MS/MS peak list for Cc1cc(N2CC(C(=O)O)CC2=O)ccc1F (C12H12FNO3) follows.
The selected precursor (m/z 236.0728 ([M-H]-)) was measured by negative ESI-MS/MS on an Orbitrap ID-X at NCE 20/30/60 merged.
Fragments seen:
67.0185(7.5), 99.0084(75.2), 124.0563(12.5), 150.0356(5.6), 192.0825(100.0), 206.0617(15.2), 236.0721(70.4)
